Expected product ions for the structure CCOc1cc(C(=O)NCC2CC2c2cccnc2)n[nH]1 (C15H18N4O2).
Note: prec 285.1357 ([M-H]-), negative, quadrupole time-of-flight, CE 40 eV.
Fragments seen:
#Peak m/z	Intensity	Annotation
256.0967	100	C13H12N4O2-
65.0150	58	C3HN2-
82.0174	52	C3H2N2O-
83.0252	29	C3H3N2O-
92.0510	21	C6H6N-
64.0073	19	C3N2-
116.0496	18	C8H6N-
118.0661	16	C8H8N-
125.0231	13	C4H3N3O2-
151.0366	11	C6H5N3O2-
111.0564	6	C5H7N2O-
91.0291	6	C5H3N2-
